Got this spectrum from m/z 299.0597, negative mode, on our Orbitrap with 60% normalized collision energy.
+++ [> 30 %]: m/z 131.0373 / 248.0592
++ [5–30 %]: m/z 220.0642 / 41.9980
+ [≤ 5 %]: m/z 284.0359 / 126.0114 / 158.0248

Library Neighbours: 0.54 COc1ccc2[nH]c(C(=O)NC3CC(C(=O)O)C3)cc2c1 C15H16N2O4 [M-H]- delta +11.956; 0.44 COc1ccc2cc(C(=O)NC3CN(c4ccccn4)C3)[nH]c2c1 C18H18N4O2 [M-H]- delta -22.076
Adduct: [M-H]-
Formula: C16H13ClN2O2
Rdbe: 11
Groups: amide; methoxy; benzene ring; indole; aryl chloride
Smiles: COc1ccc2[nH]c(C(=O)Nc3ccccc3Cl)cc2c1
